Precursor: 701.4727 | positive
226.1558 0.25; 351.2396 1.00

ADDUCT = [2M+H]+
NEUTRAL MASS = 350.2318
FORMULA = C18H30N4O3
FRAGMENTS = 351.2396 C18H31N4O3+, 226.1558 C11H20N3O2+
SMILES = CCC(CC)c1cc(C(=O)NCCNC(=O)NC2CCCCC2)on1
INSTRUMENT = Bruker timsTOF Pro 2
COLLISION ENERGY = 20 eV
CCS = 270.6
